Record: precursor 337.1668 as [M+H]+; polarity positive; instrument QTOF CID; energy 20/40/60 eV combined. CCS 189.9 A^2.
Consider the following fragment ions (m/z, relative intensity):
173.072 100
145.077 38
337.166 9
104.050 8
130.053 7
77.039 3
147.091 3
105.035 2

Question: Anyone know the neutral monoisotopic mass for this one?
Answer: 336.1586
Question: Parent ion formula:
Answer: C19H21N4O2+
Question: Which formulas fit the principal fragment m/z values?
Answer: 173.072 C10H9N2O+, 145.077 C9H9N2+, 104.050 C7H6N+
Question: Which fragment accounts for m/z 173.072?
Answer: C10H9N2O+
Question: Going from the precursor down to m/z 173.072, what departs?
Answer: C9H12N2O
Question: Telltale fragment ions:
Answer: 105.035 = benzoyl; 77.039 = phenyl
Question: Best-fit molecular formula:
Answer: C19H20N4O2
Question: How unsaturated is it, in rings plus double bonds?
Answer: 12
Question: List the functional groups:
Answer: amide, benzene ring, imidazole
Question: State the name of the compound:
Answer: N-{2-[(1,2-dimethyl-1H-1,3-benzodiazol-5-yl)formamido]ethyl}benzamide
Question: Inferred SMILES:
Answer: Cc1nc2cc(C(=O)NCCNC(=O)c3ccccc3)ccc2n1C
